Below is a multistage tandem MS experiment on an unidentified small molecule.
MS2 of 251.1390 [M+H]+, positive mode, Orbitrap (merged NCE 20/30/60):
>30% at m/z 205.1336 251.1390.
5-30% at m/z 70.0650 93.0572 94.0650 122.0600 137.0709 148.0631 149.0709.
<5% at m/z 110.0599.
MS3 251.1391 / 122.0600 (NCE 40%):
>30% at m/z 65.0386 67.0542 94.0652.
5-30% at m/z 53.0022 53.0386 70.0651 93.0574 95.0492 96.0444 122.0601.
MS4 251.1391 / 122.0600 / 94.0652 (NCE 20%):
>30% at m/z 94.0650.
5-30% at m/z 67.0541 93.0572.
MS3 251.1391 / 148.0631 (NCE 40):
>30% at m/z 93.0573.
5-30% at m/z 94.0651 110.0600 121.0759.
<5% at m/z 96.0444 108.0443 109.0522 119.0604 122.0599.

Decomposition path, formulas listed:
C13H19N2O3+, minus C6H11NO2 gives C7H8NO+, minus CO gives C6H8N+
C13H19N2O3+, minus C5H11O2 gives C8H8N2O+
Which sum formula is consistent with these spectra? C13H18N2O3. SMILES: c1(C)cncc(C(=O)NC(CC(C)C)C(=O)O)c1.
